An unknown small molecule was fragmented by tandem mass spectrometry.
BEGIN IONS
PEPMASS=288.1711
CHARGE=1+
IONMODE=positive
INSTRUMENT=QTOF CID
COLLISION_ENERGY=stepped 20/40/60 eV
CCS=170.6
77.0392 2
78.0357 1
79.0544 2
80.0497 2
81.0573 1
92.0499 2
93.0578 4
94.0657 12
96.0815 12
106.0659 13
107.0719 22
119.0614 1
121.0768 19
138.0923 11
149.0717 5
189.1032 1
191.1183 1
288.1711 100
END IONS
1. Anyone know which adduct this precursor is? [M+H]+
2. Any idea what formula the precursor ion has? C16H22N3O2+
3. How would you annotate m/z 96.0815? C6H10N+
4. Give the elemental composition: C16H21N3O2
5. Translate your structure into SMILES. Cc1cnccc1CNC(=O)C(C)(C)c1c(C)noc1C
